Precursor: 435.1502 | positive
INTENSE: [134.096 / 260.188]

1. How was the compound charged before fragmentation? [M+H]+
2. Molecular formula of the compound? C22H27ClN2O3S
3. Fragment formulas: 260.188 C16H24N2O+; 134.096 C9H12N+
4. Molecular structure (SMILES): Cc1ccc(N(CC(=O)NC2CCCCC2)S(=O)(=O)c2ccc(Cl)cc2)cc1C
5. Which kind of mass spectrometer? Orbitrap ID-X
6. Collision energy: 30% (normalized)
